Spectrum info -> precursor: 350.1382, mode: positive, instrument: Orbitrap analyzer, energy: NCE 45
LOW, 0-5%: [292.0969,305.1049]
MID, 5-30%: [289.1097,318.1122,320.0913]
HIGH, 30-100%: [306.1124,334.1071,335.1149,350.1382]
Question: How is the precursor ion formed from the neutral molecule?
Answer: [M]+
Question: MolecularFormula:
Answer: C21H20NO4+
Question: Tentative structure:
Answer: COc1ccc2c(C)c3[n+](cc2c1OC)CCc1cc2c(cc1-3)OCO2
Question: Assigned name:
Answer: 13-Methylberberine
Question: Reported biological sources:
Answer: Corydalis solida
